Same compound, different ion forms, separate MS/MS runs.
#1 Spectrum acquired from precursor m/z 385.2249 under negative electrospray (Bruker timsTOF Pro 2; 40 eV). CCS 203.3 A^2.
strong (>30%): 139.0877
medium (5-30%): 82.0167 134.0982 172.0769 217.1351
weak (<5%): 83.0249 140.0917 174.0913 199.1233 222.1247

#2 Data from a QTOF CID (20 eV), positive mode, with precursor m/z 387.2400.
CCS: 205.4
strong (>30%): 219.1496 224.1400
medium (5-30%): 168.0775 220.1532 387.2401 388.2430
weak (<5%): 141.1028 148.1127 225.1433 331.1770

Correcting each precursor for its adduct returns 386.2322 from 385.2249 as [M-H]-, 386.2327 from 387.2400 as [M+H]+.
Question: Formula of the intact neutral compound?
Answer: C21H30N4O3
Question: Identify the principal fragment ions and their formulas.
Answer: from the [M-H]- precursor, 217.1351 C13H17N2O-, 172.0769 C11H10NO-, 139.0877 C7H11N2O-, 134.0982 C9H12N-, 82.0167 C3H2N2O-
Question: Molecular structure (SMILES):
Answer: Cc1cc(C)c(NC(=O)CN(C)CC(=O)Nc2cc(C(C)(C)C)no2)c(C)c1
